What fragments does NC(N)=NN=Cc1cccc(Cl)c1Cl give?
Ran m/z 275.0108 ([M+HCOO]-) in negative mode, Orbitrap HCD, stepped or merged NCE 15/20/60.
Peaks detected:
44.9978,100
229.0047,48 C8H7Cl2N4-
